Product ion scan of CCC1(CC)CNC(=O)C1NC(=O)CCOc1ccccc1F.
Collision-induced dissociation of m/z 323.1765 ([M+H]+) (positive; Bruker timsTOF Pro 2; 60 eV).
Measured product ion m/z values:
75.0237 3
77.0399 9
95.0300 23
96.0453 2
97.0458 20
100.1127 100
109.0461 2
111.0924 5
125.0403 19
140.1078 4
CCS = 171.0
